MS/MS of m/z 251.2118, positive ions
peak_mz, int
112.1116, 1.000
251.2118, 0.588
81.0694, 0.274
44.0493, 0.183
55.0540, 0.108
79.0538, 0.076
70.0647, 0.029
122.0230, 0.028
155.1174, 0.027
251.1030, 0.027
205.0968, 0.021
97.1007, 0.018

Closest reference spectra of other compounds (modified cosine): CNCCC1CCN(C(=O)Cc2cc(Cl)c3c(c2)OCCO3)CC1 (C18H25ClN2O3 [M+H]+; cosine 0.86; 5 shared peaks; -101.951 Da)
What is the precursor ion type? [M+H-H2O]+
Best-fit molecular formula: C15H28N2O2
Q: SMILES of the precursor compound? CN(CC1(O)CCCC1)C(=O)NC1CCCCCC1
MS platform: Orbitrap ID-X
CE: merged NCE 20/30/60
